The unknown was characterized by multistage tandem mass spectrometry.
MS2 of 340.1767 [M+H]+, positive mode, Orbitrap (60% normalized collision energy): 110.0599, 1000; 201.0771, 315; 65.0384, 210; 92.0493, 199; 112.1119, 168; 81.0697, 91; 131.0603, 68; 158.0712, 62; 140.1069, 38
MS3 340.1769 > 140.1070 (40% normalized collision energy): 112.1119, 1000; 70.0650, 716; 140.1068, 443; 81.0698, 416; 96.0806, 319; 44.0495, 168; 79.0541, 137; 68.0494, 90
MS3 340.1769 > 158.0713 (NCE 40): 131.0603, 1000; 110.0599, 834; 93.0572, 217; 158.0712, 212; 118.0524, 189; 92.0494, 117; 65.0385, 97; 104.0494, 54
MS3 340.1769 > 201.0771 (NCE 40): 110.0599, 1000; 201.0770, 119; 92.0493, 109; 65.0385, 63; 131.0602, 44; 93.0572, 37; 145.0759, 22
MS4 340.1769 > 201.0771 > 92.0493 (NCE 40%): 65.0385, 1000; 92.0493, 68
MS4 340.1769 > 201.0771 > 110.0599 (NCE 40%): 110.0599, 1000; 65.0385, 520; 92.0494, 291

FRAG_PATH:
C18H22N5O2+ -(C10H8N4O)-> C8H14NO+
C18H22N5O2+ -(C9H14N2O2)-> C9H8N3+
C18H22N5O2+ -(C8H13NO)-> C10H9N4O+ -(C4H3N3O)-> C6H6N+
C18H22N5O2+ -(C8H13NO)-> C10H9N4O+ -(C4HN3)-> C6H8NO+
Deduce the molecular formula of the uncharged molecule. C18H21N5O2. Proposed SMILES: CN1C(=O)N(c2ccnn2Cc2ccccn2)C(=O)C12CCCCC2.
